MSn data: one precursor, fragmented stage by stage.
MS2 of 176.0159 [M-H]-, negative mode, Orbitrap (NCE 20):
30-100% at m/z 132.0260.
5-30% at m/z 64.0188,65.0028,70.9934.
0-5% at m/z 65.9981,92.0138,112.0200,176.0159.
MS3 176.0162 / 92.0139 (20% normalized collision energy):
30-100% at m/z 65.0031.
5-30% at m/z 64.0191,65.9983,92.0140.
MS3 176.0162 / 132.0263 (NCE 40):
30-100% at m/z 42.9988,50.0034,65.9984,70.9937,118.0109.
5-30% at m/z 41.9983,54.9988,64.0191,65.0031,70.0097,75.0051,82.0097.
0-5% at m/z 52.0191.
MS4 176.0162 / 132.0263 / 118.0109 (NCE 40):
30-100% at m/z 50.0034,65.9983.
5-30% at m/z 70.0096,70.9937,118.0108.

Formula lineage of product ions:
C6H4F2NO3-, minus CH2F2O2 gives C5H2NO-
C6H4F2NO3-, minus CO2 gives C5H4F2NO-, minus CH2 gives C4H2F2NO-
- Elemental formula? C6H5F2NO3
- In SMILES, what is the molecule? Cc1noc(C(F)F)c1C(=O)O
- Name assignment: 5-(difluoromethyl)-3-methyl-1,2-oxazole-4-carboxylic acid
